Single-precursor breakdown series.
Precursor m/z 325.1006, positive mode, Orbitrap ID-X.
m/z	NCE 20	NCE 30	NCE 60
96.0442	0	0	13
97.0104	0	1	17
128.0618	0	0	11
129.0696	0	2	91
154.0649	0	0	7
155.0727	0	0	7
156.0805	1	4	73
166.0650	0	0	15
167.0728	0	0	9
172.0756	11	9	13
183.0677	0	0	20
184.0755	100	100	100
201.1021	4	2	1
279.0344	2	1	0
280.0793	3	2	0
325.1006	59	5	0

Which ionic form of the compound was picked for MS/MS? [M+H]+
Which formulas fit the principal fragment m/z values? 184.0755 C12H10NO+; 183.0677 C12H9NO+; 172.0756 C11H10NO+; 166.0650 C12H8N+; 156.0805 C11H10N+; 97.0104 C5H5S+; 96.0442 C5H6NO+
Composition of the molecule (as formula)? C18H16N2O2S
Resolved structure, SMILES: O=C(Cc1ccsc1)NCc1cccnc1Oc1ccccc1
Compound: N-[(2-PHENOXYPYRIDIN-3-YL)METHYL]-2-(THIOPHEN-3-YL)ACETAMIDE
